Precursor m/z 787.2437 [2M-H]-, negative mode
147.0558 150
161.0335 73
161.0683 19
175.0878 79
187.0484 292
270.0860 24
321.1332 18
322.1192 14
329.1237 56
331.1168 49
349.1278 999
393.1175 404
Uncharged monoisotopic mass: 394.1253
Molecular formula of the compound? C18H17F3N4O3
What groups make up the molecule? carboxylic acid, amide, pyridine, trifluoromethyl
Which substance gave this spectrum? 5-{4-[5-(trifluoromethyl)pyridin-2-yl]-1,4-diazepane-1-carbonyl}pyridine-2-carboxylic acid
Inferred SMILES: O=C(O)c1ccc(C(=O)N2CCCN(c3ccc(C(F)(F)F)cn3)CC2)cn1
Instrument: Bruker timsTOF Pro 2
Which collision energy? 60 eV
CCS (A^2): 277.1
